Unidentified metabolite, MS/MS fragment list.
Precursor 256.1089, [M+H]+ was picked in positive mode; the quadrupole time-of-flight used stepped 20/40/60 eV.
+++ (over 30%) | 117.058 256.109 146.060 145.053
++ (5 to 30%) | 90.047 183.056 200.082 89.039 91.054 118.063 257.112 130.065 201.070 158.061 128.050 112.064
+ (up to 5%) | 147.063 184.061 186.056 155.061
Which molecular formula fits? C14H13N3O2
Known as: 3-[(5-ethyl-1,3,4-oxadiazol-2-yl)methoxy]quinoline
Give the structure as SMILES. c1(OCc2nnc(CC)o2)cnc2ccccc2c1
